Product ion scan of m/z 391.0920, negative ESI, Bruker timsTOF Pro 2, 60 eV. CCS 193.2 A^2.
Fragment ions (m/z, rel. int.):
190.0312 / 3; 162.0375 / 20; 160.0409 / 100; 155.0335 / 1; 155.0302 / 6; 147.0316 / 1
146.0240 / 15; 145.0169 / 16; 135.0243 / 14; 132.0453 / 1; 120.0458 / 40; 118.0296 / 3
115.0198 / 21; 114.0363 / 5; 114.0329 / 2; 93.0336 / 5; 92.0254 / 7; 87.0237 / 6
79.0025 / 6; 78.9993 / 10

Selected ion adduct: [M-H]-
Annotated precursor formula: C19H14F3N2O4-
Formula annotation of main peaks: 190.0312 C10H5FNO2-, 160.0409 C9H6NO2-, 146.0240 C8H4NO2-, 145.0169 C8H3NO2-, 120.0458 C7H6NO-, 93.0336 C6H5O-, 92.0254 C6H4O-, 87.0237 C7H3-
The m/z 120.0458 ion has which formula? C7H6NO-
Name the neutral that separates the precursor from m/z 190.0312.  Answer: C9H9F2NO2
Suggest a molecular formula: C19H15F3N2O4
Double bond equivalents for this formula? 12
Groups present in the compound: amide; imide; benzene ring; trifluoromethyl
Candidate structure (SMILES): CN1C(=O)c2ccc(C(=O)NCc3cccc(OCC(F)(F)F)c3)cc2C1=O
Any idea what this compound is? 2-methyl-1,3-dioxo-N-{[3-(2,2,2-trifluoroethoxy)phenyl]methyl}-2,3-dihydro-1H-isoindole-5-carboxamide
